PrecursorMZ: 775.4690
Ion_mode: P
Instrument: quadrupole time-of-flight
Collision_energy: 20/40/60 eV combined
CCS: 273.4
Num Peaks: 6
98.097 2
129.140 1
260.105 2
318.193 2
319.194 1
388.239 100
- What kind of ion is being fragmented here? [2M+H]+
- Formula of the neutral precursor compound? C25H29N3O
- Top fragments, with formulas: 388.239 C25H30N3O+
- Functional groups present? amide; tertiary amine; benzene ring; pyridine; piperidine
- What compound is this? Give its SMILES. c1cccc2nc(C)c(CC(=O)N(C)C3CCN(C)CC3)c(-c3ccccc3)c12
